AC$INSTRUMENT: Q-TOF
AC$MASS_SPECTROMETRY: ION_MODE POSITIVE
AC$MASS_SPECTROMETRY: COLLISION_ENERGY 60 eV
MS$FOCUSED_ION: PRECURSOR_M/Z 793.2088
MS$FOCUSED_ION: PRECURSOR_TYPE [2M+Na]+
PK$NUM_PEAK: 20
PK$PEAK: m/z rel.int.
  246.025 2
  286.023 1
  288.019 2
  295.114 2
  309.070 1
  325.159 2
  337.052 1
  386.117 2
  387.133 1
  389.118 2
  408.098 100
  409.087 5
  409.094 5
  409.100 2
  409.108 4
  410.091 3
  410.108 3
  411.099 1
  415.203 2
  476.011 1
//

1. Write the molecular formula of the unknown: C19H19N3O4S
2. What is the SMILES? Cc1ccc(OCC(=O)Nc2nc(-c3cc(C(N)=O)oc3C)cs2)cc1C
